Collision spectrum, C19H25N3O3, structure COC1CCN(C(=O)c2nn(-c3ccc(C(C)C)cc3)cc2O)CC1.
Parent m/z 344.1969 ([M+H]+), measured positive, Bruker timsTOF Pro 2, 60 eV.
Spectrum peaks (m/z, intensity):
84.0813 / 55; 91.0549 / 66; 104.0627 / 61; 119.0864 / 37; 131.0739 / 53; 132.0453 / 40; 146.0974 / 46; 229.0977 / 100
Ion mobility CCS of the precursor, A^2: 190.6
